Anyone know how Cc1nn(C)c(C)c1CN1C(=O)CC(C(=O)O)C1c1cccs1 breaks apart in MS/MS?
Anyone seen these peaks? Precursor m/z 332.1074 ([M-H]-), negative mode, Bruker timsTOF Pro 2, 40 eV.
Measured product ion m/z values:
below 5%: [166.0340 [C8H8NOS-]]
5-30%: [122.0191 [C7H6S-] / 132.0468]
above 30% of base peak: [123.0274 [C7H7S-]]
